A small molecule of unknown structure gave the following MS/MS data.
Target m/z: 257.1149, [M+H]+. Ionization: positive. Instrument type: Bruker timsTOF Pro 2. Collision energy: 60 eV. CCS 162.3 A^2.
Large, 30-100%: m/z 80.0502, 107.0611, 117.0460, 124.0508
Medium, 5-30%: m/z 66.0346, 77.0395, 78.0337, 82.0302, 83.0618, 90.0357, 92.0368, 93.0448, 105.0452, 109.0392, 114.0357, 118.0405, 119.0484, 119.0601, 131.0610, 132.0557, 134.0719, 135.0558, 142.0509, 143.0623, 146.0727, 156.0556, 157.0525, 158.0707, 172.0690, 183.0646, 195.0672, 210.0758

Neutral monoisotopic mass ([M+H]+): 257.1149 - 1.0073 = 256.1076 Da
24 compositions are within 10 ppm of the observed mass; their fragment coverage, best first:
C9H13FN6O2 -3.0 ppm, 94%
C12H12N6O +1.4 ppm, 92%
C10H17N4O2P -5.0 ppm, 92%
Rather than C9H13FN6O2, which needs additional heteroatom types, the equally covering C12H12N6O is selected (+1.4 ppm, RDBE 10).
Sub-formulas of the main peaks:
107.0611 C6H7N2+, loss of C6H6N4O
105.0452 C6H5N2+, loss of C6H8N4O
93.0448 C5H5N2+, loss of C7H8N4O
92.0368 C5H4N2+, loss of C7H9N4O
90.0357 C6H4N+, loss of C6H9N5O
Fragments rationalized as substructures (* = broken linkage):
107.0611 *C=Cc1ccn(C)n1
105.0452 *C=Cc1ccn(C)n1
93.0448 *C=Cc1ccn(*)n1
92.0368 *C=Cc1ccn(*)n1
Top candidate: 1-methyl-6-[2-(1-methyl-1H-pyrazol-3-yl)ethenyl]-1H,4H,5H-pyrazolo[3,4-d]pyrimidin-4-one, C12H12N6O, SMILES Cn1ccc(C=Cc2nc3c(cnn3C)c(=O)[nH]2)n1
